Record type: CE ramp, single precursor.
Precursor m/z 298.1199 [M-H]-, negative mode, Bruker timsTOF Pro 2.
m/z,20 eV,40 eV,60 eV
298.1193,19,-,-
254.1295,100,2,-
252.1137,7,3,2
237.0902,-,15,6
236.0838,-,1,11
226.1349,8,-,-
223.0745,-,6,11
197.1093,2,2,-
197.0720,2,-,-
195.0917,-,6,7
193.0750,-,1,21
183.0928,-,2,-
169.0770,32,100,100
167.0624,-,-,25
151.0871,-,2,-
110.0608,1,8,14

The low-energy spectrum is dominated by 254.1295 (C15H16N3O-), the high-energy spectrum by 169.0770 (C11H9N2-).
formula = C16H17N3O3
smiles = Cc1nc(-c2ccccc2)ncc1C(=O)N(C)C(C)C(=O)O
